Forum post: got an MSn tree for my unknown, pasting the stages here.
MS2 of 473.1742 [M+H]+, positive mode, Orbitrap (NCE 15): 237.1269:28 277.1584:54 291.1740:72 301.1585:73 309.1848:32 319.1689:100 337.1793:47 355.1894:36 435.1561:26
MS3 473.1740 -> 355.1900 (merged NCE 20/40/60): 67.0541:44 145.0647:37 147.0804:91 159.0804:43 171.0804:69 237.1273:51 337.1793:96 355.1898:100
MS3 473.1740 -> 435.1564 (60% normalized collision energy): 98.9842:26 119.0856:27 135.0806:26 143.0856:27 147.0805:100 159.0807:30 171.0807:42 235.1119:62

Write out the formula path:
C22H31FO8P+ -(FH4O4P)-> C22H27O4+
C22H31FO8P+ -(FH3O)-> C22H28O7P+
1. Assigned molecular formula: C22H30FO8P
2. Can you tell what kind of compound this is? Lipids and lipid-like molecules > Steroids and steroid derivatives > Pregnane steroids
3. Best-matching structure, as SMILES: CC1CC2C3CCC4=CC(=O)C=CC4(C)C3(F)C(O)CC2(C)C1(O)C(=O)COP(=O)(O)O
